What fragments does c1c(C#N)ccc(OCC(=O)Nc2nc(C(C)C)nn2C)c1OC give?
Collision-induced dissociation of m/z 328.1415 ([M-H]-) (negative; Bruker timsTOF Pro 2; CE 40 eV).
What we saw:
DOMINANT: 133.017 [C5HN4O-]
INTERMEDIATE: 105.022 [C4HN4-] 148.040 [C8H6NO2-]
MINOR: 254.105 [C13H12N5O-]
Collision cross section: 254.1
